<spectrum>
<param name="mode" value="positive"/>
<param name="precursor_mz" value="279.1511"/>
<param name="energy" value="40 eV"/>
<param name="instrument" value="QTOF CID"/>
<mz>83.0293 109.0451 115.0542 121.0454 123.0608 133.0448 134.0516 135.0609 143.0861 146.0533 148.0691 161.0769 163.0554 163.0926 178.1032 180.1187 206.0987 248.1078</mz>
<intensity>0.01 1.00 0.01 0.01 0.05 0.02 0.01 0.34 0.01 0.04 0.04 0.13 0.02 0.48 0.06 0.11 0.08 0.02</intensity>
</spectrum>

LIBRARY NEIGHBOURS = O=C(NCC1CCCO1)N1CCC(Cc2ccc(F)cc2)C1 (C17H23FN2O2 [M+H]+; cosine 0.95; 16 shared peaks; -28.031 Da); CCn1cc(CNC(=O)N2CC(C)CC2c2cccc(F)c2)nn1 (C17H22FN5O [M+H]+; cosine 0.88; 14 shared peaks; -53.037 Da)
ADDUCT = [M+H]+
FORMULA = C15H19FN2O2
PRECURSOR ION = C15H20FN2O2+
FRAGMENTS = 180.1187 C11H15FN+, 163.0926 C11H12F+, 161.0769 C11H10F+, 135.0609 C9H8F+, 109.0451 C7H6F+
SMILES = O=C(CC(=O)N1CCC(Cc2ccc(F)cc2)C1)NC
